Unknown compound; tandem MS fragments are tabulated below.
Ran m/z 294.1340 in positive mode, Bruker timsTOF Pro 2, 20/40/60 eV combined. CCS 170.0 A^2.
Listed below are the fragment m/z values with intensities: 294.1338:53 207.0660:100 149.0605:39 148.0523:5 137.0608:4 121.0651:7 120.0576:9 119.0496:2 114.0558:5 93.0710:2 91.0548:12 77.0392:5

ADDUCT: [M+H]+
NEUTRAL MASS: 293.1263
PRECURSOR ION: C15H20NO5+
FRAGMENTS: 207.0660 C11H11O4+; 149.0605 C9H9O2+; 148.0523 C9H8O2+; 121.0651 C8H9O+; 120.0576 C8H8O+; 114.0558 C5H8NO2+; 91.0548 C7H7+; 77.0392 C6H5+
NEUTRAL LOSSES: C4H9NO (morpholine) to 207.0660
DIAGNOSTIC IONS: 77.0392 = phenyl
FORMULA: C15H19NO5
RDBE: 7
GROUPS: carboxylic acid; amide; benzene ring; morpholine
SMILES: Cc1cc(C(=O)N2CCOCC2)cc(C)c1OCC(=O)O
